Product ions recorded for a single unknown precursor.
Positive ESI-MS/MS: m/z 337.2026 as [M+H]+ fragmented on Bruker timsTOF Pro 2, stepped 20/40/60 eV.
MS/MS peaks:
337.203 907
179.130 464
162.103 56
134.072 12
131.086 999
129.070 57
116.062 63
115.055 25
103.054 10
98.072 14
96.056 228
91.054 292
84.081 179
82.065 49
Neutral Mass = 336.1950
Precursor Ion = C20H25N4O+
Formula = C20H24N4O
Smiles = O=C(C1CCCc2ccccc21)N1CCC(Nc2cccnn2)CC1
